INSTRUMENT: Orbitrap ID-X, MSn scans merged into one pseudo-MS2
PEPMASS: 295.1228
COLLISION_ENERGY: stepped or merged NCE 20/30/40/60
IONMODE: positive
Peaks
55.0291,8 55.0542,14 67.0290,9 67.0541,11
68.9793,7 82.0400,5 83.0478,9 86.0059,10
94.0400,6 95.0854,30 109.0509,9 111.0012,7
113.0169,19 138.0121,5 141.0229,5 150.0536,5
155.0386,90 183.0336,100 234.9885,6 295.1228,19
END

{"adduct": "[M+H]+", "formula": "C13H18N4O2S", "smiles": "CC1CC(Nc2ncc3c(n2)SCC(=O)N3)CCC1O"}
